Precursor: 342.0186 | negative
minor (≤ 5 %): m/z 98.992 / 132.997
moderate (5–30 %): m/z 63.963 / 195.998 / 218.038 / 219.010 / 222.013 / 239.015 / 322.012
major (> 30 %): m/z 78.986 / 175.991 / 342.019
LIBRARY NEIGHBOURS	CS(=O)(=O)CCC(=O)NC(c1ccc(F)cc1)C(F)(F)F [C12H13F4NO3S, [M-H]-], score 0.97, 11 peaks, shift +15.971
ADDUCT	[M-H]-
FORMULA	C12H13ClF3NO3S
FRAGMENTS	322.012 C12H11ClF2NO3S-; 222.013 C11H6ClFNO-; 195.998 C9H4ClFNO-; 78.986 CH3O2S-; 63.963 O2S-
NEUTRAL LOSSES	FH (hydrogen fluoride) to 322.012
SMILES	CS(=O)(=O)CCC(=O)NC(c1ccc(Cl)cc1)C(F)(F)F
INSTRUMENT	Bruker timsTOF Pro 2
COLLISION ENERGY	20/40/60 eV combined
CCS	168.5
